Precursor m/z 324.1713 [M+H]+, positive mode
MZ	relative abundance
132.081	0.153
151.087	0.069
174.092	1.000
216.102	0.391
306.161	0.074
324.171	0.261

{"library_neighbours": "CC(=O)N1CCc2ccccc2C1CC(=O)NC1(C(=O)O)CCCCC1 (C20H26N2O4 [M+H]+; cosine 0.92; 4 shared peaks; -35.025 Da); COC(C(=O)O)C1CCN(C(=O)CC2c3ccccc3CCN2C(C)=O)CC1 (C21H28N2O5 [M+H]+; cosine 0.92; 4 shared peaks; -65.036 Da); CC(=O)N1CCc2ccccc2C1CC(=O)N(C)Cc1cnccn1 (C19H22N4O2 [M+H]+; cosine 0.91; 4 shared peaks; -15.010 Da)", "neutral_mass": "323.1634", "candidate_formulas": "C19H21N3O2 (+2.0 ppm), C18H26ClNO2 (-3.7 ppm), C13H26ClN3O4 (+8.8 ppm), C12H26N3O5P (+9.3 ppm); 28 CHNOPSFCl formulas within 10 ppm", "formula": "C19H21N3O2", "smiles": "CC(=O)N1CCc2ccccc2C1CC(=O)NCc1ccccn1", "name": "2-(2-acetyl-1,2,3,4-tetrahydroisoquinolin-1-yl)-N-[(pyridin-2-yl)methyl]acetamide", "instrument": "Bruker timsTOF Pro 2", "collision_energy": "20 eV", "ccs": "173.9"}
